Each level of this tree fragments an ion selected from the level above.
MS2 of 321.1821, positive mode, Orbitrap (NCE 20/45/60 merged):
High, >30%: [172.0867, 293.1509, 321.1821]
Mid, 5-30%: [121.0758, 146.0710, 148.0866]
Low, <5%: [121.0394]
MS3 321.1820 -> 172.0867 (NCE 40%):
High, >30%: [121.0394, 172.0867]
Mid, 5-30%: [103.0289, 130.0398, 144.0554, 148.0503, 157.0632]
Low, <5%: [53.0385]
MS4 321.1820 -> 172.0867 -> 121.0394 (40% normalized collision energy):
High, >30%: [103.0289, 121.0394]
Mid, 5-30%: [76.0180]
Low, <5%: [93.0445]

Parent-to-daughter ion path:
C18H21N6+ -(C8H11N3)-> C10H10N3+
The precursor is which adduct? [M+H]+
What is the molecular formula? C18H20N6
In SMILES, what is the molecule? N#Cc1cccc(N2CCN(c3cc(C4CCC4)ncn3)CC2)n1
